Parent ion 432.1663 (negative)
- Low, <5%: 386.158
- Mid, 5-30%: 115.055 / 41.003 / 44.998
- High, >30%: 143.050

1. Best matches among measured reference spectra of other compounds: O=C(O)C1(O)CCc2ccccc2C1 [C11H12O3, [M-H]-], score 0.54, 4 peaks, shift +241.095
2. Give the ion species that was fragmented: [M+HCOO]-
3. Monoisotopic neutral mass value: 387.1682
4. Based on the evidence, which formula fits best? C21H25NO6
5. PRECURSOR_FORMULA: C22H26NO8-
6. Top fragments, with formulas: 143.050 C10H7O-, 115.055 C9H7-, 41.003 C2HO-
7. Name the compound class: Organoheterocyclic compounds / Pyranodioxins
8. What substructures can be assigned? amide, alcohol, benzene ring
9. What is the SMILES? CC(=O)NC1C(Oc2cccc3ccccc23)OC2COC(C)(C)OC2C1O
10. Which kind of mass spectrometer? Orbitrap ID-X, MSn scans merged into one pseudo-MS2
11. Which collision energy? NCE 15/20/40/60 merged
